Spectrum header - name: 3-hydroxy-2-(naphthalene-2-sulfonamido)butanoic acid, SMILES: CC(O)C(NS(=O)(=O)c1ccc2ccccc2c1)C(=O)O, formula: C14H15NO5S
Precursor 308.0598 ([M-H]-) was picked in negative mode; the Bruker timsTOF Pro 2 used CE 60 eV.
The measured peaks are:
+++ [> 30 %]	127.055 [C10H7-] / 143.051
++ [5–30 %]	142.066
